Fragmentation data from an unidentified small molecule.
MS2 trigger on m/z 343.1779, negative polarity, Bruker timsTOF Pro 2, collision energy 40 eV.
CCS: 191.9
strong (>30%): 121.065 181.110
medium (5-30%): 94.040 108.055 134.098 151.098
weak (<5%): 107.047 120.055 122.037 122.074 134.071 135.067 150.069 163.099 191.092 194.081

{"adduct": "[M-H]-", "neutral_mass": "344.1848", "precursor_ion": "C18H23N4O3-", "fragments": "181.110 C8H13N4O-; 121.065 C8H9O-; 108.055 C5H6N3-", "formula": "C18H24N4O3", "rdbe": "9", "groups": "amide, benzene ring", "smiles": "Cc1cccc(C)c1OCC(=O)N(C)CC1OCCC1c1ncn[nH]1", "name": "2-(2,6-dimethylphenoxy)-N-methyl-N-{[(2S,3S)-3-(1H-1,2,4-triazol-5-yl)oxolan-2-yl]methyl}acetamide"}
